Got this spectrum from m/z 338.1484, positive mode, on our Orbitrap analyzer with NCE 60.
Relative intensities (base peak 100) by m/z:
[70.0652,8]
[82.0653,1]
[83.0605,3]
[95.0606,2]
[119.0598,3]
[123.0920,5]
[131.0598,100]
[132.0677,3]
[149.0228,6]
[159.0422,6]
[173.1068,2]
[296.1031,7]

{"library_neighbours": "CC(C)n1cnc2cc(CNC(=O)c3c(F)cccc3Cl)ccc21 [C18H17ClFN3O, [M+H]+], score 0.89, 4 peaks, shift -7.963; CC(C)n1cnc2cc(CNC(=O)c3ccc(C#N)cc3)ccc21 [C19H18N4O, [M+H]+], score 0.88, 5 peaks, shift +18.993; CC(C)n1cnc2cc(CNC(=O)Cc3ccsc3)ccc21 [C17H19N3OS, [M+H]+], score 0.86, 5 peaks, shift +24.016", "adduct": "[M+H]+", "formula": "C19H19N3O3", "fragments": "296.1031 C16H14N3O3+; 149.0228 C8H5O3+; 131.0598 C8H7N2+", "neutral_losses": "C3H6 (propene) to 296.1031", "smiles": "O=C(NCc1ccc2c(c1)ncn2C(C)C)c1ccc2c(c1)OCO2", "name": "N-{[1-(PROPAN-2-YL)-1H-1,3-BENZODIAZOL-5-YL]METHYL}-2H-1,3-BENZODIOXOLE-5-CARBOXAMIDE"}
